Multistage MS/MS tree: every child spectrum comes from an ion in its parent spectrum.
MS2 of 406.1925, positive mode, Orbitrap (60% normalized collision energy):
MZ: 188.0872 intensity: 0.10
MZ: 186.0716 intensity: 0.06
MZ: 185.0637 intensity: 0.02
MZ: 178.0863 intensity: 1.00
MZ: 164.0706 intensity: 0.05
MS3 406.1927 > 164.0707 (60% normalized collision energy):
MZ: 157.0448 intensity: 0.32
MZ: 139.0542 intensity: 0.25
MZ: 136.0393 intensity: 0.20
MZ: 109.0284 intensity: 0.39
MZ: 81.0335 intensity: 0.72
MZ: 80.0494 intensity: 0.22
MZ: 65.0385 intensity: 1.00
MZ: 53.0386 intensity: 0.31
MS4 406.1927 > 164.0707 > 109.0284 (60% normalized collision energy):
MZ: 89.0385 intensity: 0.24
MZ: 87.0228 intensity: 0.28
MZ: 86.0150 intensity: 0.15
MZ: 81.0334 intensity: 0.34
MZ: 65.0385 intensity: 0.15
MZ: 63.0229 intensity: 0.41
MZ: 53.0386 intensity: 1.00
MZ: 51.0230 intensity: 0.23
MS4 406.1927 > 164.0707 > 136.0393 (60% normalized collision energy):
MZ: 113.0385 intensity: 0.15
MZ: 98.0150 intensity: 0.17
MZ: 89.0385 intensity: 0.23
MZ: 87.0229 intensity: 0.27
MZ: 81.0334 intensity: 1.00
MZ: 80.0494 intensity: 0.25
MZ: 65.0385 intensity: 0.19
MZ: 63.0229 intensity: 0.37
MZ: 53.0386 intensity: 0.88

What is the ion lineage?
C24H25FN3O2+ -(C15H15FN2)-> C9H10NO2+ -(C3H5N)-> C6H5O2+
C24H25FN3O2+ -(C15H15FN2)-> C9H10NO2+ -(C2H4)-> C7H6NO2+
Q: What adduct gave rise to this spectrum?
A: [M+H]+
Q: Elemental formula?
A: C24H24FN3O2
Q: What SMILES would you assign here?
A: c1(CN2CCN(c3cccc4c3OCCO4)CC2)cncc(-c2ccc(F)cc2)c1
Q: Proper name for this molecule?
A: Adoprazine
